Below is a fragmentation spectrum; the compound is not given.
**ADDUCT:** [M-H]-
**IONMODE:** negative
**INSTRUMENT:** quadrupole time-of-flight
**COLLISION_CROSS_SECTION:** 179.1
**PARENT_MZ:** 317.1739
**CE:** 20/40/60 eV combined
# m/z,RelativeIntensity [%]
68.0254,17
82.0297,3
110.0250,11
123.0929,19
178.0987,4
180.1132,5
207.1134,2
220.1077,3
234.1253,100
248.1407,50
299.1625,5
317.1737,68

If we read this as [M-H]-, the neutral should be 317.1739 + 1.0073 = 318.1812 Da.
My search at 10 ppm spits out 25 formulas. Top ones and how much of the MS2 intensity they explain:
C17H25F3O2 +1.6 ppm, 82%
C15H22N6O2 +2.4 ppm, 100%
C15H30N2OS2 +3.8 ppm, 96%
C10H23ClN10 +5.1 ppm, 96%
Under C15H22N6O2, m/z 299.1625 reads as C15H19N6O-; under C10H23ClN10 it has no valid formula.
Looks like C15H22N6O2 is the answer: fragments fit, +2.4 ppm, RDBE 8.
Assign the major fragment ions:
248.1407 C13H18N3O2-, loss of C2H3N3
234.1253 C12H16N3O2-, loss of C3H5N3
123.0929 C7H11N2-, loss of C8H10N4O2
110.0250 C5H4NO2-, loss of C10H17N5
68.0254 C2H2N3-, loss of C13H19N3O2
In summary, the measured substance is C(C)(C)(C)c1cc(C(=O)N2CCC(O)(Cn3ccnn3)C2)[nH]n1, of composition C15H22N6O2.
